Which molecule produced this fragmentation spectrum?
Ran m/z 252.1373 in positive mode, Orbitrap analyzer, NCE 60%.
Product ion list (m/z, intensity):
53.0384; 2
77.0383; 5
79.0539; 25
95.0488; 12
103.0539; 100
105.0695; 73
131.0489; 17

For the [M+H]+ case the neutral comes to 252.1373 - 1.0073 = 251.1300 Da.
Neutral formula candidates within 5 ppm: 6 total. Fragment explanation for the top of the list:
C12H17F4N +1.2 ppm, 11%
C9H21N3O3S -1.3 ppm, 1%
C10H14FN7 +2.2 ppm, 87%
C7H15F2N7O -2.4 ppm, 98%
C17H17NO -3.9 ppm, 100%
Parsimony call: C17H17NO (-3.9 ppm, RDBE 10) beats C7H15F2N7O, which covers the fragments equally but needs more heteroatom kinds.
Major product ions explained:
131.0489 C9H7O+, loss of C8H11N
105.0695 C8H9+, loss of C9H9NO
103.0539 C8H7+, loss of C9H11NO
79.0539 C6H7+, loss of C11H11NO
77.0383 C6H5+, loss of C11H13NO; phenyl
These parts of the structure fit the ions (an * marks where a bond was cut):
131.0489 *C(=O)C=Cc1ccccc1
105.0695 *CCc1ccccc1
103.0539 *C=Cc1ccccc1
Taxonomic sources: Acmella radicans, Spilanthes radicans and others
Answer: N-Phenethylcinnamamide; C17H17NO; O=C(C=Cc1ccccc1)NCCc1ccccc1
